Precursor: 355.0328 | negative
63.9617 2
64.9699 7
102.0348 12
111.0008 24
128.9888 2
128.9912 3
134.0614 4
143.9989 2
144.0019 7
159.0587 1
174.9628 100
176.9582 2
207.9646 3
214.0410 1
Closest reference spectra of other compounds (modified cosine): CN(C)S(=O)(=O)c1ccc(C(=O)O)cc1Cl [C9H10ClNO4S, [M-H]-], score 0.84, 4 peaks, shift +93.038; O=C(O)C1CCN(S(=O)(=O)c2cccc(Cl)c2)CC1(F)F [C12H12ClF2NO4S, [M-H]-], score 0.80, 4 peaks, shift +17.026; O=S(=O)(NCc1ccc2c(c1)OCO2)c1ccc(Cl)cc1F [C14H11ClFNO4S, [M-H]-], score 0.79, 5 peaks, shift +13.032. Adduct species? [M-H]-. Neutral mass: 356.0398. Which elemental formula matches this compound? C15H14ClFN2O3S. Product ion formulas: 174.9628 C6H4ClO2S-, 134.0614 C8H8NO-, 111.0008 C6H4Cl-, 102.0348 C7H4N-, 64.9699 HO2S-. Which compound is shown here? 3-[(3-chloro-2-fluorobenzenesulfonamido)methyl]-N-methylbenzamide. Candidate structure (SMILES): CNC(=O)c1cccc(CNS(=O)(=O)c2cccc(Cl)c2F)c1. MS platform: Bruker timsTOF Pro 2. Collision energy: 40 eV. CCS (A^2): 175.8.
